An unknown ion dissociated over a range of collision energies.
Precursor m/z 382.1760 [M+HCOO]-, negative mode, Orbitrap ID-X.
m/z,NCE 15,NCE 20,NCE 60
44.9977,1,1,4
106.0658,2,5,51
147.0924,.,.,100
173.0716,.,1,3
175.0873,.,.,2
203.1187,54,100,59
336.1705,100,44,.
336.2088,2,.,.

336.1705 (C20H22N3O2-) rules the low-energy spectrum, and 147.0924 (C9H11N2-) rules the high-energy one.
Q: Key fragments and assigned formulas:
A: 336.1705 C20H22N3O2-, 203.1187 C12H15N2O-, 147.0924 C9H11N2-, 106.0658 C7H8N-
Q: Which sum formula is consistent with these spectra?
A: C20H23N3O2
Q: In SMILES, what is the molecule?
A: C(C)C(=O)N1CCCc2ccc(NC(=O)Nc3cccc(C)c3)cc21
